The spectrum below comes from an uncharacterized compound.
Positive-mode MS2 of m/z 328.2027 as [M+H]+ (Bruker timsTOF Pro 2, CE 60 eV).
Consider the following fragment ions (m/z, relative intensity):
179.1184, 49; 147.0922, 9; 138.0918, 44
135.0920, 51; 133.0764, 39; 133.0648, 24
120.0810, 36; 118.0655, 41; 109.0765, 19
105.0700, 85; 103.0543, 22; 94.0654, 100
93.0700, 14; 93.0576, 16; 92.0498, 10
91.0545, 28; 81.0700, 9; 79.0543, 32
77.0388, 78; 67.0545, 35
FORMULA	C19H25N3O2
SMILES	Cc1cccc(C)c1C(=O)NC1CCc2c(nc(C)n2CCO)C1
